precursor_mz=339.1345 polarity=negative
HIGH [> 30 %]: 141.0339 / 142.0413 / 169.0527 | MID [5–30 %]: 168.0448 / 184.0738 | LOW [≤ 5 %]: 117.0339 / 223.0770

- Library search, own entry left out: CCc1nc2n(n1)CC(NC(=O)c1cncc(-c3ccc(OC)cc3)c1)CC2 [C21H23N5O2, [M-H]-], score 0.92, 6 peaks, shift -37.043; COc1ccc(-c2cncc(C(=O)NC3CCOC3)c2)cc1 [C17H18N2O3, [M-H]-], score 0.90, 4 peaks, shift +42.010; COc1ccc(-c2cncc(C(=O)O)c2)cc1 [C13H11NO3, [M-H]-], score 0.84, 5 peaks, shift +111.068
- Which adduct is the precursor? [M-H]-
- Formula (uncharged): C19H20N2O4
- Which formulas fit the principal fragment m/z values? 168.0448 C11H6NO-
- Identify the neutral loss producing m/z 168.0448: C8H13NO3
- Resolved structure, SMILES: COc1ccc(-c2cncc(C(=O)N3CCC(C)(C(=O)O)C3)c2)cc1
- Which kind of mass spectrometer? Bruker timsTOF Pro 2
- Which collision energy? 60 eV
- CCS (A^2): 201.7
